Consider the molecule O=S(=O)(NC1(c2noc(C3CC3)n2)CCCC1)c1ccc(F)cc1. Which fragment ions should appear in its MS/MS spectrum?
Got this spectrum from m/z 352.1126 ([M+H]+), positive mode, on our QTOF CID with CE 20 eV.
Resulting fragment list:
109.077 174
158.992 42 C6H4FO2S+
177.103 999
242.066 417 C11H13FNO2S+
352.114 30 C16H19FN3O3S+
